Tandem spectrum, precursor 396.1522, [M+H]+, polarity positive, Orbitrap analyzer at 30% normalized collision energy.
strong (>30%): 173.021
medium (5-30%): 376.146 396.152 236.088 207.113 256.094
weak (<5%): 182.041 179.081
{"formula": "C19H20F3N3O3", "smiles": "N1(C(=O)c2ccccc2C(F)(F)F)CCC(N2CC(=O)N(C3CC3)C2=O)CC1"}
